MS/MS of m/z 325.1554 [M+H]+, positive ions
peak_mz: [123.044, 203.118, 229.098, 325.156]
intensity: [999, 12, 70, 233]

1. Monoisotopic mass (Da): 324.1474
2. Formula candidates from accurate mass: C19H20N2O3 (+2.3 ppm), C7H20F4N8S (+4.2 ppm), C13H22F2N2O5 (-4.8 ppm); 42 CHNOPSFCl formulas within 10 ppm
3. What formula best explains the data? C19H20N2O3
4. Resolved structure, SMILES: c1ccc2oc(C3CCN(C(=O)c4cc(C)oc4C)CC3)nc2c1
5. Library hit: 2-[1-(2,5-dimethylfuran-3-carbonyl)piperidin-4-yl]-1,3-benzoxazole
6. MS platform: Bruker timsTOF Pro 2
7. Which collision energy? 20 eV
8. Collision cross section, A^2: 177.6
